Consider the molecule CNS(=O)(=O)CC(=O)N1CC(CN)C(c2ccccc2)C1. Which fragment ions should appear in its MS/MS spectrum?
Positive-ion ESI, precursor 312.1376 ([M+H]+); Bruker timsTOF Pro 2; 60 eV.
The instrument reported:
91.0545 100% <C7H7+> | 128.0622 71% <C10H8+> | 129.0698 67% <C10H9+> | 115.0546 31% <C9H7+> | 117.0701 26% <C9H9+> | 131.0859 25% <C10H11+> | 127.0546 20% <C10H7+> | 103.0546 10% <C8H7+>
